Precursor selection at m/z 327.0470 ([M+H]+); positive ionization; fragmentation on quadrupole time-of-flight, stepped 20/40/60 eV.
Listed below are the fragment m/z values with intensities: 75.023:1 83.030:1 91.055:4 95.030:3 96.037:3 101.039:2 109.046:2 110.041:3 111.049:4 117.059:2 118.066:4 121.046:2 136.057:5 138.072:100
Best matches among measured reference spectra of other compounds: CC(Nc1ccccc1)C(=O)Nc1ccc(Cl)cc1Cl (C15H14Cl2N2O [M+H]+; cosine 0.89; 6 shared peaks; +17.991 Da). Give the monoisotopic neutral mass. 326.0389. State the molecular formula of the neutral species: C15H13Cl2FN2O. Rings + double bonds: 9. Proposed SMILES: O=C(Nc1ccc(Cl)cc1Cl)C(C)Nc1ccc(F)cc1.
